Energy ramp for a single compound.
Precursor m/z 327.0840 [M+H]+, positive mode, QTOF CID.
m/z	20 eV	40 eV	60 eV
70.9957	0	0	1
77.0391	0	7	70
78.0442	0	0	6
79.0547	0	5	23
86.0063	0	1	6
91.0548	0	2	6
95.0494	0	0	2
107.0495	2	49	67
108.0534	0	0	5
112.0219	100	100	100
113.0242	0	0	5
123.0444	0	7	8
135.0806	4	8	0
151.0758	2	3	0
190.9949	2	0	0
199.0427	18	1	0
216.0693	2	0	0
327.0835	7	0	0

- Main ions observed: 199.0427 C9H11O3S+, 112.0219 C5H6NS+, 107.0495 C7H7O+, 79.0547 C6H7+, 77.0391 C6H5+
- Suggest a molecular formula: C14H18N2O3S2
- SMILES: Cc1cc(OCC)ccc1S(=O)(=O)NC(C)c1nccs1
